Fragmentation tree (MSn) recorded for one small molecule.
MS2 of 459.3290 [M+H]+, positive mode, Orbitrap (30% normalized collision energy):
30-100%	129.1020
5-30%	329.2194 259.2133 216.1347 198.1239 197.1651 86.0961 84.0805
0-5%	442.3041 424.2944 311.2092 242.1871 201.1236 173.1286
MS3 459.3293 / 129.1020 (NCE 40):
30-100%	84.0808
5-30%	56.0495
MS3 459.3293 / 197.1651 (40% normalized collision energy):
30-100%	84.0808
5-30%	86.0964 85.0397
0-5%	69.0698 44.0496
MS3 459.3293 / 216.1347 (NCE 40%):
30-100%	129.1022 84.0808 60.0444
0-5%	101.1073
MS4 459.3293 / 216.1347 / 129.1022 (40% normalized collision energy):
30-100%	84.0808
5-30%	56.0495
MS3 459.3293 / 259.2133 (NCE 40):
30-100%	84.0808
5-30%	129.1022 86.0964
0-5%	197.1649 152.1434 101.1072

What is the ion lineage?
C21H43N6O5+, minus C15H30N4O4 gives C6H13N2O+
C21H43N6O5+, minus C10H22N4O4 gives C11H21N2O+
C21H43N6O5+, minus C12H25N3O2 gives C9H18N3O3+, minus C3H5NO2 gives C6H13N2O+
C21H43N6O5+, minus C9H16N2O3 gives C12H27N4O2+
1. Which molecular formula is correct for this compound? C21H42N6O5
2. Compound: LSKL, Inhibitor of Thrombospondin (TSP-1)
3. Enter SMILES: CC(C)CC(N)C(=O)NC(CO)C(=O)NC(CCCCN)C(=O)NC(CC(C)C)C(N)=O
